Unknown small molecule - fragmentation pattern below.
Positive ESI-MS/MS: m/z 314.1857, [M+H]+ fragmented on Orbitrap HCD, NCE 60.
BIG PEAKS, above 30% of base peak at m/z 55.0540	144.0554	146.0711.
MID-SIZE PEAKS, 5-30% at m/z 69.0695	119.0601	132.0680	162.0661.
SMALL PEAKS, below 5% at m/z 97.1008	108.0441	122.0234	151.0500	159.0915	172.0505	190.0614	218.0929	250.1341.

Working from [M+H]+: M = 314.1857 - 1.0073 = 313.1784 Da.
My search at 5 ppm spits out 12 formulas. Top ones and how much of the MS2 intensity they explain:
C13H24ClN7 +0.8 ppm, 34%
C18H23N3O2 -1.9 ppm, 99%
C11H20FN9O +3.0 ppm, 59%
C11H23N9S -4.1 ppm, 56%
m/z 190.0614: C9H8N3O2+ (C18H23N3O2); unassigned (C11H20FN9O).
Highest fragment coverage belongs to C18H23N3O2, which deviates by -1.9 ppm and has RDBE 9.
Observed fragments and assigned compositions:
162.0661 C8H8N3O+, loss of C10H16O
146.0711 C8H8N3+, loss of C10H16O2
144.0554 C8H6N3+, loss of C10H18O2
69.0695 C5H9+, loss of C13H15N3O2
55.0540 C4H7+, loss of C14H17N3O2
So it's CCOC(=O)c1nc2ccccc2nc1NC1CCC(C)CC1, which fits C18H23N3O2.
